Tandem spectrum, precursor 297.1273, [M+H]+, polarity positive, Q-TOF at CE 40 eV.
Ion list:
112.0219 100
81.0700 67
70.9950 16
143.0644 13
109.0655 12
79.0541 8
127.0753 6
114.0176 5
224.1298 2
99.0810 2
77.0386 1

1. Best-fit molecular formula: C14H20N2O3S
2. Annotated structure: Cc1nc(CN(C)C(=O)C2CCCC(C(=O)O)C2)cs1
